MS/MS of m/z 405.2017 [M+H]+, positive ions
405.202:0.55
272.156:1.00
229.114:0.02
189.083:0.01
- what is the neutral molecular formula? C20H23F3N6
- Which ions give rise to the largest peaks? 272.156 C16H19FN3+
- Enter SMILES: CC1(C)Cc2c(cnn2-c2ccccc2F)CN(Cc2ncnn2CC(F)F)C1
- Which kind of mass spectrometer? Bruker timsTOF Pro 2
- CE: 20 eV
- CCS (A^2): 193.7
